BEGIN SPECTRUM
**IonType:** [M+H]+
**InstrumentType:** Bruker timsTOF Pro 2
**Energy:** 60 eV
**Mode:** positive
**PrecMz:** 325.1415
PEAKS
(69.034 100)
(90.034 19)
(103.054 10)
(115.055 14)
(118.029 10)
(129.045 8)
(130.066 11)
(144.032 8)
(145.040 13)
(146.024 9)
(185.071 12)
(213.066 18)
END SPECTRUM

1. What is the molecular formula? C16H16N6O2
2. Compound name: 3-(5-cyclopropyl-1,2,4-oxadiazol-3-yl)-N-[(5-methyl-1H-1,2,4-triazol-3-yl)methyl]benzamide
3. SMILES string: Cc1nc(CNC(=O)c2cccc(-c3noc(C4CC4)n3)c2)n[nH]1
